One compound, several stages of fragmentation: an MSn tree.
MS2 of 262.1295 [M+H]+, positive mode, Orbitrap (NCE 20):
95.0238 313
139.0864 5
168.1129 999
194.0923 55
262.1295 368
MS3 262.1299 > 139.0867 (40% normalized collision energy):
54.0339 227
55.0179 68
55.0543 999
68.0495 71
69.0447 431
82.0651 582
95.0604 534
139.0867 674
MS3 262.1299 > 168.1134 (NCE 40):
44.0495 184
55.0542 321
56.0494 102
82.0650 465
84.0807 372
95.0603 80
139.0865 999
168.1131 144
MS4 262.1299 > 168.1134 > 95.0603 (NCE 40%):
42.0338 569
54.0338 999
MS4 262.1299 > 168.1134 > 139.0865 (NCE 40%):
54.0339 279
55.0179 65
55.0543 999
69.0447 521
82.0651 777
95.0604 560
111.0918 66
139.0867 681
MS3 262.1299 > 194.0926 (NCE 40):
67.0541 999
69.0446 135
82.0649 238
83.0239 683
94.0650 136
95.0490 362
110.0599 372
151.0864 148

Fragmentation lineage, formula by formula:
C12H16N5O2+ -(C5H5N3O)-> C7H11N2O+
C12H16N5O2+ -(C4H2N2O)-> C8H14N3O+ -(C3H7NO)-> C5H7N2+
C12H16N5O2+ -(C4H2N2O)-> C8H14N3O+ -(CH3N)-> C7H11N2O+
C12H16N5O2+ -(C3H4N2)-> C9H12N3O2+
{"formula": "C12H15N5O2", "smiles": "Cc1noc(C2CCCN(C(=O)c3cn[nH]c3)C2)n1"}
